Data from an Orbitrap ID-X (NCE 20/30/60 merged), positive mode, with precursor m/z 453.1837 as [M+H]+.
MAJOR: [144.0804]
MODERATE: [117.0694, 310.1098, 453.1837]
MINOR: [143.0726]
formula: C26H21FN6O
smiles: CCc1nn2c(nnc3c(=O)n(CCc4c[nH]c5ccccc45)ccc32)c1-c1ccc(F)cc1
